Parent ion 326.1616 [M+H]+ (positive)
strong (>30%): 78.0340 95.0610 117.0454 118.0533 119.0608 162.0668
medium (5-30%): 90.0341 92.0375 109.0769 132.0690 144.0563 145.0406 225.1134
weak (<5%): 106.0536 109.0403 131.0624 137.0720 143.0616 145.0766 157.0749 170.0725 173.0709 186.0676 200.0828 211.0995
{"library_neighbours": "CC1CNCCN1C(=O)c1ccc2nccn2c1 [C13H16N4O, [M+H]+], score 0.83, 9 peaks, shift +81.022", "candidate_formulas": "C17H19N5O2 (+1.4 ppm), C12H22F3N5S (-1.5 ppm), C11H25Cl2N7 (-1.6 ppm), C10H24FN7S2 (+7.6 ppm), C13H25ClFN3O3 (-7.8 ppm); 31 CHNOPSFCl formulas within 10 ppm", "formula": "C17H19N5O2", "precursor_ion": "C17H20N5O2+", "smiles": "Cn1cc(C2OCCCC2NC(=O)c2cccc3nccn23)cn1", "instrument": "Bruker timsTOF Pro 2", "collision_energy": "60 eV", "ccs": "177.2"}
